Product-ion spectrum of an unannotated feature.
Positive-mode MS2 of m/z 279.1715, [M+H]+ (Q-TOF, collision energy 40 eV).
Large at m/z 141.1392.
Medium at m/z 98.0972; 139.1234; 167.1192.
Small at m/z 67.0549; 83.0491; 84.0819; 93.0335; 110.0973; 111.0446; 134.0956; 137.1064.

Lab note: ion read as [M+H]+, so M = 279.1715 - 1.0073 = 278.1642 Da.
Mass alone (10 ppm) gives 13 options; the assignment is C15H22N2O3, error +4.2 ppm, RDBE 6.
Sub-formulas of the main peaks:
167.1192 C9H15N2O+, loss of C6H8O2
141.1392 C8H17N2+, loss of C7H6O3
139.1234 C8H15N2+, loss of C7H8O3
110.0973 C7H12N+, loss of C8H11NO3
98.0972 C6H12N+, loss of C9H11NO3
The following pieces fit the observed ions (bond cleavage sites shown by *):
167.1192 *C(=O)N1CCN2CCCCC2C1
141.1392 *N1CCN2CCCCC2C1
139.1234 *N1CCN2CCCCC2C1
Annotated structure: 1-{octahydro-1H-pyrido[1,2-a]pyrazine-2-carbonyl}cyclopent-3-ene-1-carboxylic acid (C15H22N2O3), C1(C(=O)O)(C(=O)N2CCN3CCCCC3C2)CC=CC1
